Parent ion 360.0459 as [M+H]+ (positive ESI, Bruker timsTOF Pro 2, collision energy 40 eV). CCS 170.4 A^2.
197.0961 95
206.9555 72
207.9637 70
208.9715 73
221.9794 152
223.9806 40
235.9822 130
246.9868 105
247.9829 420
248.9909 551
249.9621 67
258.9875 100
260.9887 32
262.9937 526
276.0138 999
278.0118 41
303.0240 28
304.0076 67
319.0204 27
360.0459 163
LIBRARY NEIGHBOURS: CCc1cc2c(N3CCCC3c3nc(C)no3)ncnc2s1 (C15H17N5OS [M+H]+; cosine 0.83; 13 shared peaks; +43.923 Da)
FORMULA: C15H14BrN5O
FRAGMENTS: 276.0138 C12H11BrN3+; 258.9875 C12H8BrN2+; 247.9829 C10H7BrN3+; 246.9868 C11H8BrN2+; 235.9822 C9H7BrN3+
GROUPS: benzene ring; pyrrolidine; pyrimidine; aryl bromide
SMILES: Cc1noc(C2CCCN2c2ncnc3ccc(Br)cc23)n1
